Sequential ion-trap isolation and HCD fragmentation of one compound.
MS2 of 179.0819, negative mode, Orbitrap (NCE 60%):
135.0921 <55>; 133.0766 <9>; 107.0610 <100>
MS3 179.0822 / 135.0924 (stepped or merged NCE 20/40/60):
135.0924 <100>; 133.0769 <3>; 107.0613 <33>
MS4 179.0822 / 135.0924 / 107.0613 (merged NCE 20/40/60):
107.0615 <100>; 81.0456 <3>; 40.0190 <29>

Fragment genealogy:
C9H11N2O2-, minus CO2 gives C8H11N2-, minus C2H4 gives C6H7N2-
Adduct:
[M-H]-
Molecular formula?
C9H12N2O2
Elucidated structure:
O=C(O)Cc1n[nH]c2c1CCCC2
